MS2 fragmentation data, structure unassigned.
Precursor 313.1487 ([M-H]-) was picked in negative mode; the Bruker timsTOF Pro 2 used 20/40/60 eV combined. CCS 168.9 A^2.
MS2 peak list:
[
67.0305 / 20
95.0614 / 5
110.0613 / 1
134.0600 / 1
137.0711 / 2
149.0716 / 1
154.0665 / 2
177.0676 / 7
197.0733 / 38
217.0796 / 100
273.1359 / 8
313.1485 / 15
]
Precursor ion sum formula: C14H19F2N4O2-
Assign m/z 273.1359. C14H17N4O2-
Suggest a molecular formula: C14H20F2N4O2
Substructures: amide; piperidine; pyrazole
Structure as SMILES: CCn1nccc1C(=O)N1CCCCC1C(=O)NCC(F)F
